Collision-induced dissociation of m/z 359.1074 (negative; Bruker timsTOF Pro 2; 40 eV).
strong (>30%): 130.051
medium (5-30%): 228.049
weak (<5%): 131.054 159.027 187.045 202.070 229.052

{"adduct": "[M-H]-", "formula": "C18H20N2O4S", "smiles": "Cc1ccc(-c2nc(C)sc2CC(=O)N2CCOC(C(=O)O)C2)cc1"}
